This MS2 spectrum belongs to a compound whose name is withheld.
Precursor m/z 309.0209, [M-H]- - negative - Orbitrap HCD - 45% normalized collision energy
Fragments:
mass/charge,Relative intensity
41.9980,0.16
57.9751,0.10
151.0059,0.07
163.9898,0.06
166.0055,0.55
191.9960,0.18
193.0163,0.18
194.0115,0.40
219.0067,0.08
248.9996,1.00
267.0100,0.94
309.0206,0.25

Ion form [M-H]-; neutral M computed as 309.0209 + 1.0073 = 310.0282.
Note: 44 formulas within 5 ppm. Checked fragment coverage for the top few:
C7H11ClF4N4OS +1.1 ppm, 98%
C6H11F4N4O2PS +1.7 ppm, 98%
C11H11N4O3PS -2.5 ppm, 100%
C12H11ClN4O2S -3.1 ppm, 100%
Fragment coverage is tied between C12H11ClN4O2S and C11H11N4O3PS; the assignment is C12H11ClN4O2S (-3.1 ppm, RDBE 9).
Here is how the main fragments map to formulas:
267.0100 C10H8ClN4OS-, loss of ketene (C2H2O)
248.9996 C10H6ClN4S-, loss of C2H4O2
219.0067 C9H4ClN4O-, loss of C3H6OS
166.0055 C8H5ClNO-, loss of C4H5N3OS
41.9980 CNO-, loss of C11H10ClN3OS; cyanate
The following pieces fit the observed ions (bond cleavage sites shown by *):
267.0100 *Nc1ccc(Cl)cc1-c1n[nH]c(SC)nc1=O
219.0067 *Nc1ccc(Cl)cc1-c1n[nH]c(*)nc1=O
166.0055 *c1cc(Cl)ccc1NC(C)=O
These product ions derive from n1c(SC)[nH]nc(-c2cc(Cl)ccc2NC(C)=O)c1=O, molecular formula C12H11ClN4O2S.
